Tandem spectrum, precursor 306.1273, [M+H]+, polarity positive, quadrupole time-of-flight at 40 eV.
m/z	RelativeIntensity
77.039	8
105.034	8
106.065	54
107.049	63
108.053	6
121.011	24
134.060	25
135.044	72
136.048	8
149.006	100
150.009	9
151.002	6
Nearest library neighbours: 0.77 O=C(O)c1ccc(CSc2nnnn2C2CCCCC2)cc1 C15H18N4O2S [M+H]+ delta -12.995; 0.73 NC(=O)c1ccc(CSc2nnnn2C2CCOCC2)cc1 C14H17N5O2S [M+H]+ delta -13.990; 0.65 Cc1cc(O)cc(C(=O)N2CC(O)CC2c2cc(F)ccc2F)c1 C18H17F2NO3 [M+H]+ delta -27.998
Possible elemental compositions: C15H19N3O2S (+0.7 ppm), C9H21F2N3O4S (-6.8 ppm), C11H19N3O7 (-7.5 ppm), C11H15N9S (+9.5 ppm); 39 CHNOPSFCl formulas within 10 ppm
Deduce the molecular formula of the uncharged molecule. C15H19N3O2S
Precursor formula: C15H20N3O2S+
Fragmentation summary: 149.006 C8H5OS+, 134.060 C8H8NO+, 121.011 C7H5S+, 107.049 C7H7O+, 106.065 C7H8N+
Which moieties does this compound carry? amide, thioether, benzene ring
Elucidated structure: CC(C)(C)c1noc(CSCc2ccc(C(N)=O)cc2)n1
